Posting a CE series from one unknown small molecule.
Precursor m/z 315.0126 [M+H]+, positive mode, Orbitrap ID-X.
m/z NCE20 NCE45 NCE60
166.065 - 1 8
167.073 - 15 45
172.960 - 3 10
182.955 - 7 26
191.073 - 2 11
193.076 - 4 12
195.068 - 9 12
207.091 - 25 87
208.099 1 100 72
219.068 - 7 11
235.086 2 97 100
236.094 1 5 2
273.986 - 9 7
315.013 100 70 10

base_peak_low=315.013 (C15H12BrN2O+); base_peak_high=235.086 (C15H11N2O+)
1. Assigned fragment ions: 235.086 C15H11N2O+, 219.068 C15H9NO+, 208.099 C14H12N2+, 207.091 C14H11N2+, 193.076 C13H9N2+
2. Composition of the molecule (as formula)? C15H11BrN2O
3. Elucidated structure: Cc1nn(-c2ccc(Br)cc2)c2c(=O)ccccc12
